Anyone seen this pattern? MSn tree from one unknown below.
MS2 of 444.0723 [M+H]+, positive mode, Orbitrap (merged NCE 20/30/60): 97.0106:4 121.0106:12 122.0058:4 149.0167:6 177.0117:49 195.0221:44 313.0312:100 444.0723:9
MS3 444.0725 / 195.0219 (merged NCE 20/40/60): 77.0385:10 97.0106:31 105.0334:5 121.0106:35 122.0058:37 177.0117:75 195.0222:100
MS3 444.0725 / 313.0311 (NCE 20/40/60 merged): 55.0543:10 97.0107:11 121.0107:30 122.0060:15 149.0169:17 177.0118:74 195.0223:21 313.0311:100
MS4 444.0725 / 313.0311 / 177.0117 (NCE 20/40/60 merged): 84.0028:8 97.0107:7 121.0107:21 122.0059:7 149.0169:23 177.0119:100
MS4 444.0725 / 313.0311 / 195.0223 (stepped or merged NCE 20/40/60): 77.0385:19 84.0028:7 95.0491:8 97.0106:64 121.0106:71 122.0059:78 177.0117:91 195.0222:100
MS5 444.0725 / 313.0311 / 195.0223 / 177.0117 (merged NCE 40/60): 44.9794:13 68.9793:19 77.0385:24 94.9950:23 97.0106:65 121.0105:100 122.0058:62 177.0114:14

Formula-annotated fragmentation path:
C17H22N3O5S3+, minus C9H15NO3S2 gives C8H7N2O2S+
{"formula": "C17H21N3O5S3", "class": "Organic acids and derivatives > Carboxylic acids and derivatives > Carboxylic acid derivatives", "smiles": "c1ccc(-c2cc(C(=O)N(C)C3CCS(=O)(=O)C3)nn2C2CCS(=O)(=O)C2)s1"}
